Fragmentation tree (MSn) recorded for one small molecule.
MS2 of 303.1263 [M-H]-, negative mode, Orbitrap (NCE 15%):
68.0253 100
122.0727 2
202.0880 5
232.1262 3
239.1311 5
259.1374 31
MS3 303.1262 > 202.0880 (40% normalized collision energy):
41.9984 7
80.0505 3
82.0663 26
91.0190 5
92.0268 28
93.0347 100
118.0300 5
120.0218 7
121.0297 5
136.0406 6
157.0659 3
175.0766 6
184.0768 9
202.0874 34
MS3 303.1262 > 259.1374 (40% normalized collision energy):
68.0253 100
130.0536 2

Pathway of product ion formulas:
C15H16FN4O2- -(C3H4FN3)-> C12H12NO2-
C15H16FN4O2- -(CO2)-> C14H16FN4-
Question: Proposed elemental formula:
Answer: C15H17FN4O2
Question: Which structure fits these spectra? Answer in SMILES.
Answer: O=C(O)C(c1ccccc1F)N1CCCC(n2cncn2)C1
Question: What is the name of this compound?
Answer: 2-(2-fluorophenyl)-2-[3-(1H-1,2,4-triazol-1-yl)piperidin-1-yl]acetic acid
